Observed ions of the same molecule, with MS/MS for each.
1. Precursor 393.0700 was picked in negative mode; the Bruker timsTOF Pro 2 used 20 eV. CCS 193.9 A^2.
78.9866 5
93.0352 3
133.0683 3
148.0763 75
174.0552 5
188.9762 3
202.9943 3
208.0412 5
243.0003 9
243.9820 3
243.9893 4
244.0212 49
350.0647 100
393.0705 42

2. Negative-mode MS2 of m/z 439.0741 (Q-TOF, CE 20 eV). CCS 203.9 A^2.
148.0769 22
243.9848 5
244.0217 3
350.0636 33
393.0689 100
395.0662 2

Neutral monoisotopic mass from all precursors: 394.0773 from 393.0700 as [M-H]-, 394.0759 from 439.0741 as [M+HCOO]-.
formula: C18H19ClN2O4S
fragments: from the [M+HCOO]- precursor, 393.0689 C18H18ClN2O4S-; 243.9848 C9H7ClNO3S-; 148.0769 C9H10NO-
smiles: CC1Oc2ccccc2C1NC(=O)NCc1ccc(S(C)(=O)=O)c(Cl)c1
name: 1-[(3-chloro-4-methanesulfonylphenyl)methyl]-3-(2-methyl-2,3-dihydro-1-benzofuran-3-yl)urea
